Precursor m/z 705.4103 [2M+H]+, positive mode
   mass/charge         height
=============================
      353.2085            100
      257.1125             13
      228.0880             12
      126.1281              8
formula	C18H28N2O5
precursor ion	C36H57N4O10+
smiles	CC1CCC(N2CC(C(=O)N3CCOC(CC(=O)O)C3)CC2=O)CC1
name	2-{4-[1-(4-methylcyclohexyl)-5-oxopyrrolidine-3-carbonyl]morpholin-2-yl}acetic acid
instrument	Bruker timsTOF Pro 2
collision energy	40 eV
ccs	267.0
